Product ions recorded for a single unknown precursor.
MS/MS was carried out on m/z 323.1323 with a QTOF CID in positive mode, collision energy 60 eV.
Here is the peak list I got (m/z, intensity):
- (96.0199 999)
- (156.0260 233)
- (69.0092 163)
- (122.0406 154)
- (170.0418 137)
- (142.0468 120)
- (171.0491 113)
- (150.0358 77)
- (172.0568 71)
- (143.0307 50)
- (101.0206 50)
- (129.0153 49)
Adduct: [M+H]+
Formula: C15H16F2N4O2
Smiles: CC(C)(C)n1cnc(C(=O)N2CCOc3c2ccc(F)c3F)n1
